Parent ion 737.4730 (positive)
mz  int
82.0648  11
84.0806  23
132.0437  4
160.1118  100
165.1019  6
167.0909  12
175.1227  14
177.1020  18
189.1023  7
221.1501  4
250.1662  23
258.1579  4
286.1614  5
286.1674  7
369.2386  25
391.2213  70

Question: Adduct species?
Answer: [2M+H]+
Question: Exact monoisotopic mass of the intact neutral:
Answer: 368.2325
Question: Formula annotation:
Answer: C20H28N6O
Question: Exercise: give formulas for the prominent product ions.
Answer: 369.2386 C20H29N6O+; 250.1662 C12H20N5O+; 177.1020 C10H13N2O+; 160.1118 C11H14N+; 84.0806 C5H10N+
Question: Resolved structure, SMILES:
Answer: Cc1c(C(=O)N2Cc3ccccc3N(C)CC2C)nnn1C1CCNCC1
Question: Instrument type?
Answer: Bruker timsTOF Pro 2
Question: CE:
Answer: 60 eV
Question: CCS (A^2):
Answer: 273.3
